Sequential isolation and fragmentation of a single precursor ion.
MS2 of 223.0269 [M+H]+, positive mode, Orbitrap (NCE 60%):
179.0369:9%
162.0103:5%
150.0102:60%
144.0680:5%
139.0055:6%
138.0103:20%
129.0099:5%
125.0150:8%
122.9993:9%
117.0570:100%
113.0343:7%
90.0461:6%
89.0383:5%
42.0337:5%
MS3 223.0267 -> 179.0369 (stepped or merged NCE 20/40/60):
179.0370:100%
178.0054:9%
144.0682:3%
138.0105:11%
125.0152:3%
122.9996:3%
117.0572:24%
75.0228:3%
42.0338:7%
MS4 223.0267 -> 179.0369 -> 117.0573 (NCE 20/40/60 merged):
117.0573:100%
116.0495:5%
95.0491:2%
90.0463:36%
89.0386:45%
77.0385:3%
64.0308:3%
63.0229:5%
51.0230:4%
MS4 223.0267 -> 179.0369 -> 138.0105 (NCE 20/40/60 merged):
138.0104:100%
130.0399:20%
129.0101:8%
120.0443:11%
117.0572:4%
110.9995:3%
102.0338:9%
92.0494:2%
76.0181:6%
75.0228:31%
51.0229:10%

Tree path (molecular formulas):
C10H8ClN2O2+ -(CO2)-> C9H8ClN2+ -(C2H3N)-> C7H5ClN+
FORMULA	C10H7ClN2O2
SMILES	c1cccc(-n2cncc2C(=O)O)c1Cl
NAME	1-(2-Chlorophenyl)-1H-imidazole-5-carboxylic acid
